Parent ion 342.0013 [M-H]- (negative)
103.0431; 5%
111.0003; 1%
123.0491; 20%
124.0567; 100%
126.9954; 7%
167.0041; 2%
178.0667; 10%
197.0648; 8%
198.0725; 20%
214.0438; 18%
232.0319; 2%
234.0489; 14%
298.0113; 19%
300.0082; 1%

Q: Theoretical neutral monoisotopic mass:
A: 343.0081
Q: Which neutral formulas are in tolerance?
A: C13H9ClF2N3O2P (-0.9 ppm), C14H11ClFNO4S (+1.3 ppm), C8H6F4N5O4P (-2.3 ppm), C10HF4N7O3 (+2.6 ppm), C20H6FNO2S (-5.1 ppm); 109 CHNOPSFCl formulas within 10 ppm
Q: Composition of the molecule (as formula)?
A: C14H11ClFNO4S
Q: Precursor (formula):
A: C14H10ClFNO4S-
Q: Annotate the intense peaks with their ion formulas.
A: 298.0113 C13H10ClFNO2S-, 124.0567 C7H7FN-, 123.0491 C7H6FN-
Q: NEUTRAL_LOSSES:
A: CO2 (carbon dioxide) to 298.0113
Q: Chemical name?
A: 3-chloro-4-[(2-fluoro-4-methylphenyl)sulfamoyl]benzoic acid
Q: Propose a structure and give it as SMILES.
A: Cc1ccc(NS(=O)(=O)c2ccc(C(=O)O)cc2Cl)c(F)c1
Q: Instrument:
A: Bruker timsTOF Pro 2
Q: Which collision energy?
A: 40 eV
Q: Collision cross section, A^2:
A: 174.1
